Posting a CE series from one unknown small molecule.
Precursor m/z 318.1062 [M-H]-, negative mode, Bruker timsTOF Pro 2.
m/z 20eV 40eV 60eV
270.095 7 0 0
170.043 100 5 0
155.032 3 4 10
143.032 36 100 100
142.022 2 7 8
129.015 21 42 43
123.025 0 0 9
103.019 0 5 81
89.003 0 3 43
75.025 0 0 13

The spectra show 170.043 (C8H6F2NO-) as the strongest signal at low energy, with 143.032 (C7H5F2O-) taking its place at high energy.
fragments: 170.043 C8H6F2NO-, 143.032 C7H5F2O-, 103.019 C7H3O-, 89.003 C6HO-
formula: C16H15F2N3O2
smiles: C#CCCC1(CCC(=O)NC2COc3cc(F)cc(F)c32)N=N1
